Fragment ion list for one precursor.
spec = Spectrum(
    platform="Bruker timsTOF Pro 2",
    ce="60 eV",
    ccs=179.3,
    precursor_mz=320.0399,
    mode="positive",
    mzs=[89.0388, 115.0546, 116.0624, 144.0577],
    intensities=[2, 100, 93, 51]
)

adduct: [M+H]+
formula: C14H14BrN3O
smiles: Cn1cc(NC(=O)C2CC2c2ccc(Br)cc2)cn1
